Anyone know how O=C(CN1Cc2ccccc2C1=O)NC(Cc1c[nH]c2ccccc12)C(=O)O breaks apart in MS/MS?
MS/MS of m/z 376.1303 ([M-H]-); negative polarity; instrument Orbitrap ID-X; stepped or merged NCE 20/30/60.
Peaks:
# peak_mz,INTENSITY (%),annotation
41.9979,60.6,CNO-
74.0240,34.3,C2H4NO2-
116.0496,44.7,C8H6N-
132.0444,30.6,C8H6NO-
189.0655,46.6,C10H9N2O2-
203.0810,91.6,C11H11N2O2-
247.0705,87.4,C12H11N2O4-
376.1279,100.0,C21H18N3O4-
